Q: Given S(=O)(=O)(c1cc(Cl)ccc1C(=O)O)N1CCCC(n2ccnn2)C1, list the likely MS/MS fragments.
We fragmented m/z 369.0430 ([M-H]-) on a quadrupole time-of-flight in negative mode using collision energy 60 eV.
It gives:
strong [> 30 %]: [68.024	111.000	126.011	174.962	189.973]
medium [5–30 %]: [94.066	123.092	126.995]
